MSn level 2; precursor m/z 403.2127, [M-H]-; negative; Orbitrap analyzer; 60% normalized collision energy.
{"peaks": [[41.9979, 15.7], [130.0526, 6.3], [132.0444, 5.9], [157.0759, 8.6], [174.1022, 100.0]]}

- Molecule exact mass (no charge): 404.2212
- Determine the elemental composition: C24H28N4O2
- Identify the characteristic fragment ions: 41.9979 = cyanate
- Determine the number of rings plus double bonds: 13
- Best-matching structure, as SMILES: c1ccc2c(c1)C(=O)N(C(CC(C)C)C(=O)NCCCc1nc3ccccc3[nH]1)C2
